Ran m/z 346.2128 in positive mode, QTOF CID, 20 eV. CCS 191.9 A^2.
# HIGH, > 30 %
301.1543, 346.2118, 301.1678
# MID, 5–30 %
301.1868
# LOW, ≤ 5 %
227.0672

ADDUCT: [M+NH4]+
NEUTRAL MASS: 328.1787
FORMULA: C19H24N2O3
SMILES: CCc1ccc2occ(C(=O)N3CC(CN4CCOCC4)C3)c2c1
